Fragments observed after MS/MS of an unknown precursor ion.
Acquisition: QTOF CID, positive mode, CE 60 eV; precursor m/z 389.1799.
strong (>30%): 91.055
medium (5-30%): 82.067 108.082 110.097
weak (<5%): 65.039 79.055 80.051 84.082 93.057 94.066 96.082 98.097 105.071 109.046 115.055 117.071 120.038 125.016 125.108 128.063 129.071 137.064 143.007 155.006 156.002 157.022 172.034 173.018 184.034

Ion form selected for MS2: [M+H]+
Assigned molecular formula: C22H26ClFN2O
Common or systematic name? 2-({4-benzyl-4-azaspiro[2.5]octan-7-yl}amino)-2-(3-chloro-2-fluorophenyl)ethan-1-ol
Propose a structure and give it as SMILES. OCC(NC1CCN(Cc2ccccc2)C2(CC2)C1)c1cccc(Cl)c1F
